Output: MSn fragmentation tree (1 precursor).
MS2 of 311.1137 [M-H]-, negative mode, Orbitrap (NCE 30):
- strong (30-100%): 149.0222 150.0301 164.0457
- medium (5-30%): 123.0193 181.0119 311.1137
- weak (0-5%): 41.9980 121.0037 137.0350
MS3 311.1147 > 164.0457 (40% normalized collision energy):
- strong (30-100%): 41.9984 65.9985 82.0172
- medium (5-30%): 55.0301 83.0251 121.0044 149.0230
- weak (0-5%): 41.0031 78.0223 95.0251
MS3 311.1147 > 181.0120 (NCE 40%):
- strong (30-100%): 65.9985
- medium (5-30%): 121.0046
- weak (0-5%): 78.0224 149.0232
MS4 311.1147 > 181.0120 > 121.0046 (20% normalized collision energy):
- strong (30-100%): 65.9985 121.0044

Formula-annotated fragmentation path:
C16H15N4O3- -(C9H9NO)-> C7H6N3O2-
Question: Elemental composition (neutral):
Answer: C16H16N4O3
Question: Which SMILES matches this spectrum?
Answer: CCc1ccc(NC(=O)Cn2cnc3onc(C)c3c2=O)cc1
Question: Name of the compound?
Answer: N-(4-ETHYLPHENYL)-2-{3-METHYL-4-OXO-4H,5H-[1,2]OXAZOLO[5,4-D]PYRIMIDIN-5-YL}ACETAMIDE
